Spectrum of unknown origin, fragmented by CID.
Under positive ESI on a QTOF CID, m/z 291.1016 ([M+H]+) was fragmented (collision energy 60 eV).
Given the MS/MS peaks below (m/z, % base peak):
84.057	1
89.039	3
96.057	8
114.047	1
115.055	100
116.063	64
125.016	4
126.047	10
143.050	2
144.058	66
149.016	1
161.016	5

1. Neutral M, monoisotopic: 290.0934
2. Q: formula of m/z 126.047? C10H6+
3. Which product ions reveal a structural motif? 125.016 = chlorobenzyl
4. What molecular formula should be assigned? C14H15ClN4O
5. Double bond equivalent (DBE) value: 9
6. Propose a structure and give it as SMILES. Clc1ccc(C2CC2C(=O)NCc2n[nH]c(C)n2)cc1
